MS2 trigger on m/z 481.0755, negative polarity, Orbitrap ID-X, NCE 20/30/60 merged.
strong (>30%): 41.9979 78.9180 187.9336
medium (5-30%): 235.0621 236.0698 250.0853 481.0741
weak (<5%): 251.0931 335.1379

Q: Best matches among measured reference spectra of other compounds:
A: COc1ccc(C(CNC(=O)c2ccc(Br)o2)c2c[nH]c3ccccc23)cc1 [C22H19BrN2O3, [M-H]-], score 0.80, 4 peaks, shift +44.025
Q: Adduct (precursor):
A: [M-H]-
Q: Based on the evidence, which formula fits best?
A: C24H23BrN2O4
Q: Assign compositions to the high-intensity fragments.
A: 187.9336 C5H3BrNO2-; 78.9180 Br-; 41.9979 CNO-
Q: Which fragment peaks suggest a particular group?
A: 78.9180 = bromide, 41.9979 = cyanate
Q: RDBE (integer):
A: 14
Q: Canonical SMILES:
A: CCOc1ccc(C(CNC(=O)c2ccc(Br)o2)c2c[nH]c3ccccc23)cc1OC
